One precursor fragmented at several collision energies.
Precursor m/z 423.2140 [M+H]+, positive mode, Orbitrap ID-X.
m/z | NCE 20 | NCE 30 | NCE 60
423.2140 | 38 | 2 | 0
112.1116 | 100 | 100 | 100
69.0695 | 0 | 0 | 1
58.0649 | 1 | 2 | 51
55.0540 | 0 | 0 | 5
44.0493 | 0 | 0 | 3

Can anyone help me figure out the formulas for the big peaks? 112.1116 C7H14N+, 58.0649 C3H8N+. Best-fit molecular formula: C22H26N6O3. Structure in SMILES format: O=C(CN1CCCCCC1)Nc1ccc(NC(=O)Cn2nc3ccccn3c2=O)cc1.
